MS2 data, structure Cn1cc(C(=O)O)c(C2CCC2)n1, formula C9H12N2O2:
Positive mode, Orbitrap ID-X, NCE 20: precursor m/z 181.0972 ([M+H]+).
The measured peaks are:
181.0971 100
153.0657 65
135.0552 5
55.0542 4
